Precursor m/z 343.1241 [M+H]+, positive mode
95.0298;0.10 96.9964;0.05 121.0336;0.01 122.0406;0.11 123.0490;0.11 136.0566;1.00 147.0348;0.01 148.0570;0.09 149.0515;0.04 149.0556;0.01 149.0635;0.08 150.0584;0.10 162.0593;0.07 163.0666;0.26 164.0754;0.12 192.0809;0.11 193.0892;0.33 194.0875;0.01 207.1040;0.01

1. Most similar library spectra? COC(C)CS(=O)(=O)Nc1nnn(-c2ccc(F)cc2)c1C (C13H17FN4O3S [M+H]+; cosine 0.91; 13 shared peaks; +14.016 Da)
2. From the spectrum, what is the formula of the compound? C14H19FN4O3S
3. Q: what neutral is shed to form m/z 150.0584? C9H8FN3O
4. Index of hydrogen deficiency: 7
5. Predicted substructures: methoxy; sulfonamide; benzene ring; aryl fluoride
6. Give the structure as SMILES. CCC(CS(=O)(=O)Nc1nnn(-c2ccc(F)cc2)c1C)OC
7. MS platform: Bruker timsTOF Pro 2
8. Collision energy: 40 eV
9. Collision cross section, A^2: 177.0
